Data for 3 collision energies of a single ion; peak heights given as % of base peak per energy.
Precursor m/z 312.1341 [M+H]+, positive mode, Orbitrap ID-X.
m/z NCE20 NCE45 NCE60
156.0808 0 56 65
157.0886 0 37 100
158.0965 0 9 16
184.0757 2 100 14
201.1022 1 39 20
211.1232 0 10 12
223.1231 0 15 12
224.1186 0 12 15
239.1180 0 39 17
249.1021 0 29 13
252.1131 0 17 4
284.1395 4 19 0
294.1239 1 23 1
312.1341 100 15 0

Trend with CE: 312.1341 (C17H18N3O3+) dominant early, 157.0886 (C11H11N+) dominant late.
Fragments	294.1239 C17H16N3O2+, 284.1395 C16H18N3O2+, 252.1131 C15H14N3O+, 249.1021 C16H13N2O+, 239.1180 C15H15N2O+, 224.1186 C14H14N3+, 223.1231 C15H15N2+, 211.1232 C14H15N2+
Formula	C17H17N3O3
Smiles	Cc1ccc2nc(C)cc(C(=O)NC3CCC(=O)NC3=O)c2c1
